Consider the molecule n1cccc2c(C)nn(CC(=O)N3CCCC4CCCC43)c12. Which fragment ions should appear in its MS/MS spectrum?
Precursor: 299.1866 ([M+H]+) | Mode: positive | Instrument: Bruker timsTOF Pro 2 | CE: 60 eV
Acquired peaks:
high (30-100%)	92.0499 [C6H6N+]; 117.0577 [C8H7N+]; 118.0540; 119.0607; 146.0717 [C8H8N3+]
mid (5-30%)	78.0344 [C5H4N+]; 91.0546 [C7H7+]; 102.0342; 105.0450; 129.0450 [C8H5N2+]
low (0-5%)	65.0392 [C5H5+]
Ion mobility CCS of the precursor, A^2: 173.9
